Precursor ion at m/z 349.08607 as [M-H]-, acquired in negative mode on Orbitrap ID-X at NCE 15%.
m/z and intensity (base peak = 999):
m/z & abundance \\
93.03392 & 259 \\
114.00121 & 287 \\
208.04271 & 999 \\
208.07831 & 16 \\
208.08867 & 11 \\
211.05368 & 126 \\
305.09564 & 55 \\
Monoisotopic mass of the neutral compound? 350.0936
What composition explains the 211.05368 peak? C9H11N2O2S-
Loss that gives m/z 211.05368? C7H6O3
Which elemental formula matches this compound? C16H18N2O5S
Please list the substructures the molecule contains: carboxylic acid, amide, lactam, thioether, benzene ring
Structure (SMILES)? CC1(C)SC2C(NC(=O)COc3ccccc3)C(=O)N2C1C(=O)O
Record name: penicillin v
